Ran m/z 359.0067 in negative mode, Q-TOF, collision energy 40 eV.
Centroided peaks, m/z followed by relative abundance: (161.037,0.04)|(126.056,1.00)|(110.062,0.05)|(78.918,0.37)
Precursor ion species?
[M-H]-
Neutral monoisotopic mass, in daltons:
360.0143
Based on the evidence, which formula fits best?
C13H17BrN2O3S
Which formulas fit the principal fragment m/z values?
126.056 C6H8NO2-, 110.062 C6H8NO-, 78.918 Br-
Identify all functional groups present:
carboxylic acid; amide; tertiary amine; pyrrolidine; thiophene; aryl bromide
Structural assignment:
CN(Cc1cc(Br)cs1)C(=O)CN1CCCC1C(=O)O
Name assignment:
1-({[(4-bromothiophen-2-yl)methyl](methyl)carbamoyl}methyl)pyrrolidine-2-carboxylic acid
